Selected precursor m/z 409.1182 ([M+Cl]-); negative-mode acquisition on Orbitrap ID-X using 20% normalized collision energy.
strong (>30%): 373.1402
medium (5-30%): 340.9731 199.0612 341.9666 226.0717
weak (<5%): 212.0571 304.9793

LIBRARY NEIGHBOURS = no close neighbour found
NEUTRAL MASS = 374.1491
FORMULA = C20H18N6O2
PRECURSOR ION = C20H18ClN6O2-
NEUTRAL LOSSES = ClH (hydrogen chloride) to 373.1402
CLASS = Anilides
SMILES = Cc1ccc(C)c(NC(=O)Cn2cnc(-c3noc(-c4ccncc4)n3)c2)c1
